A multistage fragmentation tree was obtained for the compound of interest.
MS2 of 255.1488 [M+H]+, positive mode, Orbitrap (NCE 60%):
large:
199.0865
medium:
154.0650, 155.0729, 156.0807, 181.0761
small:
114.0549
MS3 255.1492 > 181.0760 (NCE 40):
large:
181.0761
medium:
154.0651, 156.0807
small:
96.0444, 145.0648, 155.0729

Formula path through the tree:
C16H19N2O+ -(C4H10O)-> C12H9N2+
Question: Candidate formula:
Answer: C16H18N2O
Question: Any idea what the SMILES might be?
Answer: CC(C)(C)NC(=O)c1cccc(-c2ccncc2)c1
